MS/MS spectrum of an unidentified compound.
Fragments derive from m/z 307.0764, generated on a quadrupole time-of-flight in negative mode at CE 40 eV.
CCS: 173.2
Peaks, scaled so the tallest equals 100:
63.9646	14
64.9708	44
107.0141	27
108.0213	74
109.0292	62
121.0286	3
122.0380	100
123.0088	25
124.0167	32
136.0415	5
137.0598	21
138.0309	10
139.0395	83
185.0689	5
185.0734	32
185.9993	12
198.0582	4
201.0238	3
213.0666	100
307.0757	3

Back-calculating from [M-H]-, 307.0764 + 1.0073 yields a neutral mass of 308.0837 Da.
The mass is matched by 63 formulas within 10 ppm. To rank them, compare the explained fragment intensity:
C14H16N2O4S +1.9 ppm, 98%
C8H17N6O3PS +5.3 ppm, 98%
C12H21O5PS -3.4 ppm, 97%
C11H17FN2O5S -1.8 ppm, 96%
C13H21ClO4S -4.0 ppm, 96%
Same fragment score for C14H16N2O4S and C8H17N6O3PS; reported formula C14H16N2O4S (error +1.9 ppm, RDBE 8).
Main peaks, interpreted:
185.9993 C7H6O4S-, loss of C7H9N2
137.0598 C8H9O2-, loss of C6H6N2O2S
122.0380 C7H6O2-, loss of C7H9N2O2S
121.0286 C7H5O2-, loss of C7H10N2O2S
64.9708 HO2S-, loss of C14H14N2O2
For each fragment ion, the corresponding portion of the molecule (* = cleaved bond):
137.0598 *c1ccc(OC)c(OC)c1
Structure: COc1ccc(S(=O)(=O)NCc2ccncc2)cc1OC (C14H16N2O4S).
